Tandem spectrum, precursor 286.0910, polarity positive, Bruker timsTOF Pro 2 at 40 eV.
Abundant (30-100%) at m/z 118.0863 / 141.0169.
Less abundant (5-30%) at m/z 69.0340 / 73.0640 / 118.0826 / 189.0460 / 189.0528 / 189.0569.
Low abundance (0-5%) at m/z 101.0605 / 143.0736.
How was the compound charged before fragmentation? [M+H]+
Top-ranked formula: C13H16FNO3S
Compound: methyl 2-{2-[(4-fluorophenyl)sulfanyl]acetamido}-2-methylpropanoate
2D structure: COC(=O)C(C)(C)NC(=O)CSc1ccc(F)cc1
